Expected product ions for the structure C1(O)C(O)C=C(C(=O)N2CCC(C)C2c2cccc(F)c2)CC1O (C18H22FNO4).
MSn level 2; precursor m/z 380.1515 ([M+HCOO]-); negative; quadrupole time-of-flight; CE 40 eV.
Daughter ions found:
abundant, above 30% of base peak at m/z 298.124 [C18H17FNO2-].
less abundant, 5-30% at m/z 93.034 [C6H5O-] 109.046 [C7H6F-] 204.085 272.138 273.148.
CCS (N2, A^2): 183.1
